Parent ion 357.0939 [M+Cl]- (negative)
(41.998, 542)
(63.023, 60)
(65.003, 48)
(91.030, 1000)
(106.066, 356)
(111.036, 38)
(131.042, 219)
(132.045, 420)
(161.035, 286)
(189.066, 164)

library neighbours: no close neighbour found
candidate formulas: C15H16F2N4O2 (+1.1 ppm), C17H22O4S (+1.9 ppm), C18H18N4S (-2.2 ppm); 23 CHNOPSFCl formulas within 5 ppm
formula: C15H16F2N4O2
fragments: 132.045 C8H6NO-, 131.042 C5H5F2N2-, 106.066 C7H8N-, 91.030 C5H3N2-, 41.998 CNO-
diagnostic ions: 41.998 = cyanate
smiles: CNC(=O)c1ccc(C)c(NC(=O)c2cn(C)nc2C(F)F)c1
name: 3-(difluoromethyl)-1-methyl-N-[2-methyl-5-(methylcarbamoyl)phenyl]-1H-pyrazole-4-carboxamide
instrument: Orbitrap ID-X
collision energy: 60% (normalized)
